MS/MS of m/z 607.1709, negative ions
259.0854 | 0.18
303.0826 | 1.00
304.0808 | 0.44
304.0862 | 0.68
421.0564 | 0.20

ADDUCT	[2M-H]-
FORMULA	C15H16N2O3S
INSTRUMENT	Bruker timsTOF Pro 2
COLLISION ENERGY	20 eV
CCS	233.2
